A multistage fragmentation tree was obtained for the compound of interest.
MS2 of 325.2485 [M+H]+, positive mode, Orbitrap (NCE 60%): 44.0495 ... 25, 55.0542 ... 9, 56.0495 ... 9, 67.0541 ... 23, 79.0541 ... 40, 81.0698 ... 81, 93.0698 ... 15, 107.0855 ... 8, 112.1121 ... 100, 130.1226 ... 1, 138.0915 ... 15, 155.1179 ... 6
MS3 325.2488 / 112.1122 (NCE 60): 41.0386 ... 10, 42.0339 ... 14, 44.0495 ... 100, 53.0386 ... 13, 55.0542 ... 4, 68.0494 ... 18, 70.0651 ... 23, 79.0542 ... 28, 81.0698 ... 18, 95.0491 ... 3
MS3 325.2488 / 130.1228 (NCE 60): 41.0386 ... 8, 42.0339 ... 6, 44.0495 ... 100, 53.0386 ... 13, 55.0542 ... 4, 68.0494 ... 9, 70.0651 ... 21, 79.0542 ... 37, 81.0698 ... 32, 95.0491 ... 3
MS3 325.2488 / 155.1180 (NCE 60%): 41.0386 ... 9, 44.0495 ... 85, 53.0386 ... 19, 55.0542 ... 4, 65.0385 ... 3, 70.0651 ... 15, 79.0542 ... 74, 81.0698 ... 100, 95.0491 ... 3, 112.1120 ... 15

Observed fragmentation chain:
C18H33N2O3+, minus C11H19NO3 gives C7H14N+
C18H33N2O3+, minus C11H17NO2 gives C7H16NO+
C18H33N2O3+, minus C10H18O2 gives C8H15N2O+
What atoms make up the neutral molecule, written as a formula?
C18H32N2O3
Structure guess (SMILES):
C(N(C)C(=O)NC1CCOC2(CCCCC2)C1)C1(O)CCCC1
